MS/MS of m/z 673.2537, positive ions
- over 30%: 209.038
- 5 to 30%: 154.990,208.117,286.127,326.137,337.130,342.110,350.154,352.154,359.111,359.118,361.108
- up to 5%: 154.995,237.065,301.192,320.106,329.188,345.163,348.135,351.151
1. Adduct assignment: [2M+H]+
2. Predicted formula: C17H21ClN2O3
3. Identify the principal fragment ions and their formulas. 154.990 C7H4ClO2+
4. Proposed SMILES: Clc1cc(OC2CCC2)ccc1C(=O)NC1CCC(=O)NC1C
5. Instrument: Bruker timsTOF Pro 2
6. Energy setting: 40 eV
7. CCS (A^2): 254.6
